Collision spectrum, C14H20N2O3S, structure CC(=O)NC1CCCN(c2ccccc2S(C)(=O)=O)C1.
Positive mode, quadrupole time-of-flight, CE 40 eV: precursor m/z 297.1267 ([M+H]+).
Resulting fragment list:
m/z 84.0809; 100 (C5H10N+) / 126.0921; 70 (C7H12NO+) / 130.0657; 19 (C9H8N+) / 131.0730; 10 (C9H9N+) / 159.1045; 13 (C11H13N+) / 184.0435; 17 (C8H10NO2S+) / 210.0592; 24 (C10H12NO2S+) / 238.0904; 19 (C12H16NO2S+).
Ion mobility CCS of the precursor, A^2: 161.2
